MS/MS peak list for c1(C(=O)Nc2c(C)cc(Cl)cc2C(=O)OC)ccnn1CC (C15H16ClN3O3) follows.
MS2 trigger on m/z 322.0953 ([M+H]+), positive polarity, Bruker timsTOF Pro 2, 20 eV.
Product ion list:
INTENSE: 322.096 290.069 262.038 123.056 | MODERATE: 276.053 194.001 95.024
